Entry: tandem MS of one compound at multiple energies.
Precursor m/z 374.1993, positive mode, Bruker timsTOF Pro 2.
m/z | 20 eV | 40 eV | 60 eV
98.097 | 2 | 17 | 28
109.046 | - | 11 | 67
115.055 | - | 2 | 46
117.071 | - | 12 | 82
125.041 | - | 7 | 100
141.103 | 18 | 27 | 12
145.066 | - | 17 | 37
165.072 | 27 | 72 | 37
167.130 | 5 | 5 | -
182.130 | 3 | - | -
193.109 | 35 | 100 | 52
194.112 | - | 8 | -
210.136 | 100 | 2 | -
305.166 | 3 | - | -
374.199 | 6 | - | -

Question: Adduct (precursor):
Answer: [M+H]+
Question: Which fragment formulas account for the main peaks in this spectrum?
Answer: 165.072 C10H10FO+, 141.103 C7H13N2O+, 125.041 C7H6FO+, 109.046 C7H6F+, 98.097 C6H12N+
Question: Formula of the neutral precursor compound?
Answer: C19H24FN5O2
Question: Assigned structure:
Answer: O=C(NC1CCCOc2c(F)cccc21)N1CCCC(Cn2ccnn2)C1
